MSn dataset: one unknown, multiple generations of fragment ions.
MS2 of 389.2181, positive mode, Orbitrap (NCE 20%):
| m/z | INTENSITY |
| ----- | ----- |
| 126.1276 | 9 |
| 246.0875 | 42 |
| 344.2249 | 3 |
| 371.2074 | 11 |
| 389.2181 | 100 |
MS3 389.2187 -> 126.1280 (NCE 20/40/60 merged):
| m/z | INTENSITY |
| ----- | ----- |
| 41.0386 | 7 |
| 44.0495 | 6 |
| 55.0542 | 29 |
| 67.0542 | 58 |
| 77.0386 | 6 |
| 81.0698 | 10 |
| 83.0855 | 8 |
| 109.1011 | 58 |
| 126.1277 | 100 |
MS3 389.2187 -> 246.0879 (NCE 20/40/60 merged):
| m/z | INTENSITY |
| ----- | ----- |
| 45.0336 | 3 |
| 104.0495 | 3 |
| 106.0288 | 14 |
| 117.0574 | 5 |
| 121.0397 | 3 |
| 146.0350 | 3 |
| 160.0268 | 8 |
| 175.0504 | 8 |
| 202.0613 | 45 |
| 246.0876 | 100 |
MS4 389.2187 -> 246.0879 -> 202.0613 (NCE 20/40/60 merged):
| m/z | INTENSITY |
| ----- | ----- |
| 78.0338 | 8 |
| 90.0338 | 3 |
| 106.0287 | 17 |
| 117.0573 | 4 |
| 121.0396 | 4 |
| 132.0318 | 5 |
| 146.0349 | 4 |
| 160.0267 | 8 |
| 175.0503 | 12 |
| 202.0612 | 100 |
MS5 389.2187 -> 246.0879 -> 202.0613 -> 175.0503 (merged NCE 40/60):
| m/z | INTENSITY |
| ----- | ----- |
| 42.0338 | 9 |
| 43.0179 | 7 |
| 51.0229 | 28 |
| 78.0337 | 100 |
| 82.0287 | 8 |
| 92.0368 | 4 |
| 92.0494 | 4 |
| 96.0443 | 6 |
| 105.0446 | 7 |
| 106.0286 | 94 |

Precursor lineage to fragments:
C20H29N4O4+ -(C12H13N3O4)-> C8H16N+
C20H29N4O4+ -(C8H17NO)-> C12H12N3O3+ -(C2H4O)-> C10H8N3O2+ -(CHN)-> C9H7N2O2+
Adduct: [M+H]+
Formula: C20H28N4O4
Smiles: O=C(NCC1(O)CCCCCC1)Nc1ccc2nc(N3CCOCC3)oc2c1
